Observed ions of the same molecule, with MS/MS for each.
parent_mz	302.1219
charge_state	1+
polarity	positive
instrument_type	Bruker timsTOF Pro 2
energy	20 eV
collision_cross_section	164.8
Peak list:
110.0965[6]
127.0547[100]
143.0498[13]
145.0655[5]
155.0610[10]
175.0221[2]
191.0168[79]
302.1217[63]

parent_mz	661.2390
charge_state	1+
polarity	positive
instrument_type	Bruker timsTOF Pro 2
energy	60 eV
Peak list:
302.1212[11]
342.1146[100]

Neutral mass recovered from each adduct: 319.1252 from 302.1219 as [M+H-H2O]+, 319.1249 from 661.2390 as [2M+Na]+.
1. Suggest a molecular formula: C17H21NO3S
2. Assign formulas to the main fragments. from the [M+H-H2O]+ precursor, 191.0168 C10H7O2S+; 127.0547 C10H7+; 110.0965 C7H12N+
3. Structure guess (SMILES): CC(C)(O)C1CCCN1S(=O)(=O)c1cccc2ccccc12
